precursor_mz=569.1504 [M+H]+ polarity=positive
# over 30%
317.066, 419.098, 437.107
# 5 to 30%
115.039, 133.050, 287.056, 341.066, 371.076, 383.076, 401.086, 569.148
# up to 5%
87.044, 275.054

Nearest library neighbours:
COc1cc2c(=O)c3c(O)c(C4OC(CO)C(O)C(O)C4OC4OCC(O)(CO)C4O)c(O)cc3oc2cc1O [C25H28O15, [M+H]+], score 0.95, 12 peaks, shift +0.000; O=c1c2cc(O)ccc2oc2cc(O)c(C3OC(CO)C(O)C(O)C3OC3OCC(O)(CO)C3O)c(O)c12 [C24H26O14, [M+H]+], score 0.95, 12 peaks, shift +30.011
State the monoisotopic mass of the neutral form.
568.1428
Top-ranked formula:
C25H28O15
Fragmentation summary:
437.107 C20H21O11+; 419.098 C20H19O10+; 401.086 C20H17O9+; 383.076 C20H15O8+; 371.076 C19H15O8+; 341.066 C18H13O7+; 317.066 C16H13O7+; 287.056 C15H11O6+
Chemical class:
Organoheterocyclic compounds > Benzopyrans > 1-benzopyrans
Groups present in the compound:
phenol; alcohol; methoxy; benzene ring
Please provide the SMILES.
COc1cc2c(=O)c3c(O)c(C4OC(COC5OCC(O)(CO)C5O)C(O)C(O)C4O)c(O)cc3oc2cc1O
What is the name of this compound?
Polygalaxanthone III
Organisms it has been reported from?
Polygala tenuifolia, Polygala sibirica
Instrument:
Orbitrap ID-X
CE:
NCE 15
